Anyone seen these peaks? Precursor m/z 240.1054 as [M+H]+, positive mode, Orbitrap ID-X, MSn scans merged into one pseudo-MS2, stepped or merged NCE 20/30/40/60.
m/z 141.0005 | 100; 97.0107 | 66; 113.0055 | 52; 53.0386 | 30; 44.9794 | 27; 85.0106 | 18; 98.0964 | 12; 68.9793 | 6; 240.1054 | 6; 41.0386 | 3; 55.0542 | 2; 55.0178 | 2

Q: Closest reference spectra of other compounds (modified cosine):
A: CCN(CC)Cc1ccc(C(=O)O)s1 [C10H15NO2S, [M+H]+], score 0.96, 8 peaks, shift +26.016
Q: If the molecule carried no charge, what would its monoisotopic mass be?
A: 239.0980
Q: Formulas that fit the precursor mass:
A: C12H17NO2S (+0.5 ppm), C10H11F2N5 (-0.5 ppm), C7H18ClN5S (+4.1 ppm), C9H18FNO3S (-4.3 ppm)
Q: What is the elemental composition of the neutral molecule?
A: C12H17NO2S
Q: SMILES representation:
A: CC1CCCCN1Cc1ccc(C(=O)O)s1
